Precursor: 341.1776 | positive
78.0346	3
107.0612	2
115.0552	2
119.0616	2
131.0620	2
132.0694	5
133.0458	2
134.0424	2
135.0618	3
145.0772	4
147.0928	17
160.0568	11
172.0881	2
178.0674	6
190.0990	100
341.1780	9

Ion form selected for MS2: [M+H]+. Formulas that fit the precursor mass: C19H21FN4O (+1.1 ppm), C18H26ClFN2O (-4.3 ppm), C21H24O4 (+8.4 ppm); 43 CHNOPSFCl formulas within 10 ppm. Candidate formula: C19H21FN4O. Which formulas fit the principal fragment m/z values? 190.0990 C10H12N3O+; 178.0674 C10H9FNO+; 160.0568 C10H7FN+; 135.0618 C9H8F+. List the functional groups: urea, benzene ring, pyridine, pyrrolidine, aryl fluoride. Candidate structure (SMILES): O=C(NC1CCN(c2ccccn2)C1)N1CCc2ccc(F)cc2C1. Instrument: Bruker timsTOF Pro 2. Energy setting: 20/40/60 eV combined. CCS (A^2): 181.9.
